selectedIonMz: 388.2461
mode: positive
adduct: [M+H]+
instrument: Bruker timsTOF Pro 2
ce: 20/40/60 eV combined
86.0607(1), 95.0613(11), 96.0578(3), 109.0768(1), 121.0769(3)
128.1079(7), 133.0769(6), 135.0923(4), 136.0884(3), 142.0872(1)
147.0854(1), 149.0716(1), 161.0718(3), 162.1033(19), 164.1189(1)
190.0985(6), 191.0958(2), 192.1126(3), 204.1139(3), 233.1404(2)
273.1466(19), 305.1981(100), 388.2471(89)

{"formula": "C19H29N7O2", "smiles": "Cn1cc(C2CN(Cc3ncnn3C)CC2C(=O)N2CCOCC2(C)C)cn1"}
